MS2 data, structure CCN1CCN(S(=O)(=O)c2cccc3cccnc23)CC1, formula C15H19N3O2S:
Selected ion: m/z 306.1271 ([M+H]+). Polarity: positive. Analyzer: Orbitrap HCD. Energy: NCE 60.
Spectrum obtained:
strong (>30%): 58.065 [C3H8N+] 72.081 [C4H10N+]
medium (5-30%): 56.049 [C3H6N+] 57.057 [C3H7N+] 70.065 [C4H8N+] 71.073 [C4H9N+] 84.081 [C5H10N+] 99.092 [C5H11N2+] 113.108 [C6H13N2+] 128.050 [C9H6N+] 146.060 192.012 [C9H6NO2S+]
weak (<5%): 44.050 [C2H6N+] 84.068 [C4H8N2+] 98.084 [C5H10N2+] 112.100 [C6H12N2+]
